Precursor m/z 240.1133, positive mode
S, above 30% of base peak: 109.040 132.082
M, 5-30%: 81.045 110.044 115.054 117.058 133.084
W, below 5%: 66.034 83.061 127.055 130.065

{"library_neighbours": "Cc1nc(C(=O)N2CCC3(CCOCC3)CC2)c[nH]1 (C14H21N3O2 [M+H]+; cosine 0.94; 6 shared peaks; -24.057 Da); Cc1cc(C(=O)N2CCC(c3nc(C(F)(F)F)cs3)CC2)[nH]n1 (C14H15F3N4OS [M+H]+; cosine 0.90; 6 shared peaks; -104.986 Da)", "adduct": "[M+H-NH3]+", "formula": "C14H16N4O", "fragments": "132.082 C9H10N+, 117.058 C8H7N+, 115.054 C9H7+, 109.040 C5H5N2O+, 83.061 C4H7N2+, 81.045 C4H5N2+", "smiles": "Cc1nc(C(=O)NC2Cc3ccccc3C2N)c[nH]1", "instrument": "Bruker timsTOF Pro 2", "collision_energy": "40 eV", "ccs": "153.6"}
